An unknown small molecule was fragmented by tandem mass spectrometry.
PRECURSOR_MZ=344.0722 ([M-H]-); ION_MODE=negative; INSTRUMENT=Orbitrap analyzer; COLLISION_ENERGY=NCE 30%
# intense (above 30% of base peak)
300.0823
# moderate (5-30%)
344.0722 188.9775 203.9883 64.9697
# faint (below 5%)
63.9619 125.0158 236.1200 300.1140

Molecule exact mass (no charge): 345.0802
Q: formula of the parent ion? C15H19ClNO4S-
Which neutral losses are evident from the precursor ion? CO2 (carbon dioxide) to 300.0823
MolecularFormula: C15H20ClNO4S
Index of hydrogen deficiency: 6
Connectivity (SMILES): Cc1ccc(Cl)cc1S(=O)(=O)N1CCCC(CCC(=O)O)C1
